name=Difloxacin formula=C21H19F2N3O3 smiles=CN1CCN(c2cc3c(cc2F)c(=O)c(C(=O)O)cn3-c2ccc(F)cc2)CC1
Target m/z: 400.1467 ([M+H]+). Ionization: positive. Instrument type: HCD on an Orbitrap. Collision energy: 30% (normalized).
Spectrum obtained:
dominant (above 30% of base peak):
299.0996, 356.1573
intermediate (5-30%):
58.0649, 285.0839, 400.1482
minor (below 5%):
70.0649, 354.1417
